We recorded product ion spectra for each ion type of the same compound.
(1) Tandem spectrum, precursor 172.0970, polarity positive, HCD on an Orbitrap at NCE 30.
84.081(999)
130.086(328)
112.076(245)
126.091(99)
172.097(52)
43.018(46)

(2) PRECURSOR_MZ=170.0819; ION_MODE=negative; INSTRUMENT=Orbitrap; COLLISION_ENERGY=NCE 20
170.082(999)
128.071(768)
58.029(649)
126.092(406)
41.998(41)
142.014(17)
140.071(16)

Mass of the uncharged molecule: 171.0897 from 172.0970 as [M+H]+; 171.0892 from 170.0819 as [M-H]-.
FORMULA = C8H13NO3
FRAGMENTS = from the [M+H]+ precursor, 130.086 C6H12NO2+; 126.091 C7H12NO+; 112.076 C6H10NO+; 84.081 C5H10N+; 43.018 C2H3O+
SMILES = CC(=O)N1CCC(C)(C(=O)O)C1
